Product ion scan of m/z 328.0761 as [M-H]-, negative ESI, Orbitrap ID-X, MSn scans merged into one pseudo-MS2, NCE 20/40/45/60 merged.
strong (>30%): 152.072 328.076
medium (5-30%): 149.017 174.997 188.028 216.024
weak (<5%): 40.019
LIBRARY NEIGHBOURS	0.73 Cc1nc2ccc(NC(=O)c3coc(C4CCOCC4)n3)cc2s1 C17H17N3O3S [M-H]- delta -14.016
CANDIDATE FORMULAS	C16H15N3O3S (-0.1 ppm), C14H9F2N7O (-0.9 ppm), C13H19ClF3NOS (+1.8 ppm), C9H9F6N7 (+3.1 ppm), C7H15F4N3O7 (-3.8 ppm); 34 CHNOPSFCl formulas within 5 ppm
FORMULA	C16H15N3O3S
FRAGMENTS	216.024 C10H6N3OS-; 174.997 C8H3N2OS-; 152.072 C8H10NO2-
NAME	N-(1,3-benzothiazol-6-yl)-2-(oxan-4-yl)-1,3-oxazole-4-carboxamide
SMILES	O=C(Nc1ccc2ncsc2c1)c1coc(C2CCOCC2)n1
